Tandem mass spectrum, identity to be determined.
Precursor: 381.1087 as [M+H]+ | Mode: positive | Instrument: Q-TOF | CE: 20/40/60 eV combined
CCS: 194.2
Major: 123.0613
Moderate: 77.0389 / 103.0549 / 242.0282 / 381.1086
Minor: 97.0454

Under [M+H]+, neutral M equals 381.1087 - 1.0073 = 380.1014 Da.
166 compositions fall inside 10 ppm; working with C18H18F2N2O3S (+2.1 ppm; RDBE 10).
Fragment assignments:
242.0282 C10H9FNO3S+, loss of C8H10FN
77.0389 C6H5+, loss of C12H14F2N2O3S; phenyl
The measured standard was 3-(azetidine-1-sulfonyl)-4-fluoro-N-[(3-fluoro-4-methylphenyl)methyl]benzamide (C18H18F2N2O3S), SMILES Cc1ccc(CNC(=O)c2ccc(F)c(S(=O)(=O)N3CCC3)c2)cc1F.
